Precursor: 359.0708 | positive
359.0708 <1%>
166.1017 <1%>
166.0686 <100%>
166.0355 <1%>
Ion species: [M+H]+. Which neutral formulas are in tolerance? C10H18ClF3O8 (-2.0 ppm), C15H16F2N2O2S2 (+3.9 ppm), C12H12ClF5N4O (+4.3 ppm); 71 CHNOPSFCl formulas within 5 ppm. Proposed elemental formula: C15H16F2N2O2S2. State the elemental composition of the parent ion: C15H17F2N2O2S2+. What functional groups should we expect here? sulfonamide, benzene ring, thiazole, aryl fluoride. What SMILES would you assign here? Cc1csc(C2(NS(=O)(=O)c3c(F)cccc3F)CCCC2)n1. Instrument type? Orbitrap ID-X. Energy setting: NCE 20%.
